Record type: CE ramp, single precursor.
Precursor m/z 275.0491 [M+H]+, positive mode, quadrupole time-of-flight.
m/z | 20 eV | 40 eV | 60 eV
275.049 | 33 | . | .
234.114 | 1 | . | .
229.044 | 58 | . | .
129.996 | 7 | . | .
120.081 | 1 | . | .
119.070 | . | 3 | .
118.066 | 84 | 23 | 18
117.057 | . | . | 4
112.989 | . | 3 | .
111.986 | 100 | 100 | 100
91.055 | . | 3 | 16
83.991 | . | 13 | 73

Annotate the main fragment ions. 229.044 C12H9N2OS+, 118.066 C8H8N+, 111.986 C4H2NOS+, 91.055 C7H7+, 83.991 C3H2NS+. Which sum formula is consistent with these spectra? C13H10N2O3S. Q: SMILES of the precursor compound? O=C(O)C1CN(C(=O)c2cscn2)c2ccccc21. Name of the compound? 1-(1,3-thiazole-4-carbonyl)-2,3-dihydro-1H-indole-3-carboxylic acid.
